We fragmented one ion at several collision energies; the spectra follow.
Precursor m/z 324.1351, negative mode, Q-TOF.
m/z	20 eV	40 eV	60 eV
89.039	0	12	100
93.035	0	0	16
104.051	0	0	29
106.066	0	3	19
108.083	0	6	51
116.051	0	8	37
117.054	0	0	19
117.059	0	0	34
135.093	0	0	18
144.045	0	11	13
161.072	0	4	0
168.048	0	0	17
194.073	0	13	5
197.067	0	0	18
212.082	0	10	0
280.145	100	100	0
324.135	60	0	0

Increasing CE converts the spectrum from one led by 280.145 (C17H18N3O-) to one led by 89.039 (C7H5-).
1. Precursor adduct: [M-H]-
2. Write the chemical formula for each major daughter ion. 280.145 C17H18N3O-, 194.073 C12H8N3-, 144.045 C9H6NO-, 135.093 C8H11N2-, 117.059 C8H7N-, 116.051 C8H6N-, 106.066 C7H8N-, 104.051 C7H6N-
3. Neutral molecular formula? C18H19N3O3
4. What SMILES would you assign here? O=C(O)c1ccc2c(c1)CN(C(=O)c1ccnn1C1CCCC1)C2
